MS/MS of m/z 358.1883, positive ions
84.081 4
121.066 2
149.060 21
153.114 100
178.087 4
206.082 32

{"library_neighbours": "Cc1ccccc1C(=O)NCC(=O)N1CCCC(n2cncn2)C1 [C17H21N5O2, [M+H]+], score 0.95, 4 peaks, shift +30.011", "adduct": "[M+H]+", "formula": "C18H23N5O3", "groups": "amide, benzene ring, piperidine", "smiles": "[nH]1cnc(C2CCCCN2C(=O)CNC(=O)c2ccccc2OCC)n1", "instrument": "Bruker timsTOF Pro 2", "collision_energy": "20 eV", "ccs": "185.2"}
